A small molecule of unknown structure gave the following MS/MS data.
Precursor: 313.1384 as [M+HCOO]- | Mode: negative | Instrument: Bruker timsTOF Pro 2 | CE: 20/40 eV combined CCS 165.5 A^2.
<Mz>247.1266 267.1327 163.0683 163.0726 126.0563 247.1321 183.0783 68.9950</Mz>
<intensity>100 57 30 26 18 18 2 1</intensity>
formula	C11H19F3N2O2
smiles	OC1(C)CC(NC(=O)NC(C(C)C)C(F)(F)F)C1
